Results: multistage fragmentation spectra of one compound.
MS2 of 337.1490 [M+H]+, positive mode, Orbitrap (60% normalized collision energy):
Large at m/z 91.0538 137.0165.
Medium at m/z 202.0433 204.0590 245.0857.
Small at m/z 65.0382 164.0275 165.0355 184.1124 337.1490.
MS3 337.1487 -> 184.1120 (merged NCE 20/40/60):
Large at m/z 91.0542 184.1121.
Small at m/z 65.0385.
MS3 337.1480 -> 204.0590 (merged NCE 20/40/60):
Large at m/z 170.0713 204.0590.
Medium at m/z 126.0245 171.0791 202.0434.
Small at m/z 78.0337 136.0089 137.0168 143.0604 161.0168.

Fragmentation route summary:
C19H21N4S+ -(C6H7N3S)-> C13H14N+
C19H21N4S+ -(C9H11N)-> C10H10N3S+
Formula	C19H20N4S
Smiles	c1ccc(CN2CC3CN(c4nc5cnccc5s4)CC3C2)cc1
